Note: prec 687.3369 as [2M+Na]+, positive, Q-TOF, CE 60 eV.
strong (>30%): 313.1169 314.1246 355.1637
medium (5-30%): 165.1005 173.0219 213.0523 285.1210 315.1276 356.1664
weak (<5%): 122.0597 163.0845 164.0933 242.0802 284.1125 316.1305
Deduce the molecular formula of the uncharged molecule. C18H24N2O4. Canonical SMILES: c1(OC)cc(C(=O)N2CCC(C(=O)N(C)C)C2)ccc1OCC=C.
